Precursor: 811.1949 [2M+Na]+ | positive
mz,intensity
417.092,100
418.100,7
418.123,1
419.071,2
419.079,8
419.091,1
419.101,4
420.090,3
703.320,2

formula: C18H22N2O4S2
instrument: Bruker timsTOF Pro 2
collision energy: 20 eV
ccs: 284.4
